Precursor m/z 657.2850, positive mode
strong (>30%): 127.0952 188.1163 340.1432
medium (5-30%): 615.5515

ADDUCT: [2M+Na]+
FORMULA: C15H19N5O3
FRAGMENTS: 188.1163 C9H15N3Na+
GROUPS: amide, pyrrolidine, pyrazole, pyrimidine
SMILES: Cc1cnn(CC2CCCN2C(=O)Cn2ccc(=O)[nH]c2=O)c1
NAME: 1-(2-{2-[(4-methyl-1H-pyrazol-1-yl)methyl]pyrrolidin-1-yl}-2-oxoethyl)-1,2,3,4-tetrahydropyrimidine-2,4-dione
INSTRUMENT: Bruker timsTOF Pro 2
COLLISION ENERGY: 60 eV
CCS: 236.1
